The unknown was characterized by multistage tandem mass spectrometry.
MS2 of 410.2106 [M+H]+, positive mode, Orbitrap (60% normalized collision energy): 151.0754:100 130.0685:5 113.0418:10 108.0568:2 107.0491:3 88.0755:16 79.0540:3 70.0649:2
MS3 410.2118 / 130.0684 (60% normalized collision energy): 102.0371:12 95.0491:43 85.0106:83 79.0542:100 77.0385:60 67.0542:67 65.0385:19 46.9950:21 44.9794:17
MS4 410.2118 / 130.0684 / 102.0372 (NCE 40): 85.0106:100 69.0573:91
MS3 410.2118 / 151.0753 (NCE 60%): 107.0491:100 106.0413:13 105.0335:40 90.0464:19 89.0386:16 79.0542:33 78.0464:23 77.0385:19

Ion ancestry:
C20H32N3O4S+, minus C14H20N2O4 gives C6H12NS+, minus C2H4 gives C4H8NS+
C20H32N3O4S+, minus C11H21N3O2S gives C9H11O2+
Question: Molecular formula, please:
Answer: C20H31N3O4S
Question: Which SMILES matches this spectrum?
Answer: COc1ccc(CNC(=O)NCC2(N3CCOCC3)CCSCC2)cc1OC
